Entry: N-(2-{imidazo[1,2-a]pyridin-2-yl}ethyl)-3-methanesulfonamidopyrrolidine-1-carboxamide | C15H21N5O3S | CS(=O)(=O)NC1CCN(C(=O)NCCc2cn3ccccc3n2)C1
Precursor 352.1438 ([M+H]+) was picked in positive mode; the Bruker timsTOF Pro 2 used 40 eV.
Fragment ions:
MZ: 132.069 145.076 188.083
Relative: 5 26 100
ion: [C8H8N2+] [C9H9N2+] [C10H10N3O+]
